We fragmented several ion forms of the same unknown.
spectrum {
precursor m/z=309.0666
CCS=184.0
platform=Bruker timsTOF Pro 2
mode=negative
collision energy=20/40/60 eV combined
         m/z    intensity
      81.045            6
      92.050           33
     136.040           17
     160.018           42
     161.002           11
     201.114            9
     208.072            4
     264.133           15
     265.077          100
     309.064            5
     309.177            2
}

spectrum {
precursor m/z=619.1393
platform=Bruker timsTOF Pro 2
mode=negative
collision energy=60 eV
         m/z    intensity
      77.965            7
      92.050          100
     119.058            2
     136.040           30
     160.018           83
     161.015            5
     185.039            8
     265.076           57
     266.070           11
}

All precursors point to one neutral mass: 310.0739 from 309.0666 as [M-H]-; 310.0733 from 619.1393 as [2M-H]-.
What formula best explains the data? C12H14N4O4S. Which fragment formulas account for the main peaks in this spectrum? from the [2M-H]- precursor, 185.039 C7H9N2O2S-; 160.018 C4H6N3O2S-; 136.040 C7H6NO2-; 92.050 C6H6N-; 77.965 NO2S-. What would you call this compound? 6-[2-(1-methyl-1H-imidazole-4-sulfonamido)ethyl]pyridine-2-carboxylic acid. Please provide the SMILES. Cn1cnc(S(=O)(=O)NCCc2cccc(C(=O)O)n2)c1.
